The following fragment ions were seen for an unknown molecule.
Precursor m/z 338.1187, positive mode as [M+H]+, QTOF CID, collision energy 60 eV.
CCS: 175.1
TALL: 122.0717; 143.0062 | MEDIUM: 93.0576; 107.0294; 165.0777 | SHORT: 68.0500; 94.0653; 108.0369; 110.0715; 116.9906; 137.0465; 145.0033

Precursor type [M+H]+; M(neutral) = 338.1187 - 1.0073 = 337.1114 Da.
We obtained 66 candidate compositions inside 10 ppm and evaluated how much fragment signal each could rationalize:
C10H14F3N7O3 +1.2 ppm, 99%
C15H17ClFN5O +2.5 ppm, 99%
C14H17FN5O2P +3.1 ppm, 100%
Spectrum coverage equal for C15H17ClFN5O and C14H17FN5O2P. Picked C15H17ClFN5O, +2.5 ppm, RDBE 9.
The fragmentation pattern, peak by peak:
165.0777 C7H9N4O+, loss of C8H9ClFN
143.0062 C7H5ClF+, loss of C8H13N5O
122.0717 C6H8N3+, loss of C9H10ClFN2O
108.0369 C7H5F+, loss of C8H13ClN5O
107.0294 C7H4F+, loss of C8H14ClN5O
Likely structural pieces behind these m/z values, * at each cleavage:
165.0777 *C(=O)NCc1nnc2n1CCC2
143.0062 *Cc1c(F)cccc1Cl
122.0717 *Cc1nnc2n1CCC2
108.0369 *Cc1c(*)cccc1F
This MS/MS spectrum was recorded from CN(Cc1c(F)cccc1Cl)C(=O)NCc1nnc2n1CCC2, which has the formula C15H17ClFN5O.
